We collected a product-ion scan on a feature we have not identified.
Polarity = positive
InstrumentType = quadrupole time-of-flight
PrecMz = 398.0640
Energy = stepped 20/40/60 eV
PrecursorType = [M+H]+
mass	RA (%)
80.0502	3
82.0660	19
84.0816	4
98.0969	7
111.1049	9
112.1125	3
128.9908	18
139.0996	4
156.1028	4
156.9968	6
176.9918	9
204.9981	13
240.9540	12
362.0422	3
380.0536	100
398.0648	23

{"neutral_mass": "397.0562", "fragments": "380.0536 C15H17ClF2NO4S+; 240.9540 C7H4ClF2O3S+; 82.0660 C5H8N+", "neutral_losses": "H2O (water) to 380.0536", "formula": "C15H18ClF2NO5S", "smiles": "O=C(O)CCC1CCN(S(=O)(=O)c2ccc(OC(F)F)c(Cl)c2)CC1", "name": "3-{1-[3-chloro-4-(difluoromethoxy)benzenesulfonyl]piperidin-4-yl}propanoic acid"}
